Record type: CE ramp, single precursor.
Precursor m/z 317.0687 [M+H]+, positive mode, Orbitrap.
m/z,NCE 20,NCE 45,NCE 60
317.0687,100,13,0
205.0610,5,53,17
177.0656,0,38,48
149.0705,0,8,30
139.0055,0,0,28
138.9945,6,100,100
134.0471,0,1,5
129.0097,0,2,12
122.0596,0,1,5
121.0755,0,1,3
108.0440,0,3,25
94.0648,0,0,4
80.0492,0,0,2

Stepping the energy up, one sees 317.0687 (C16H14ClN2O3+) lose its lead to 138.9945 (C7H4ClO+).
formula	C16H13ClN2O3
smiles	COc1cc(C)c2c(N)c(C(=O)c3ccc(Cl)cc3)oc2n1
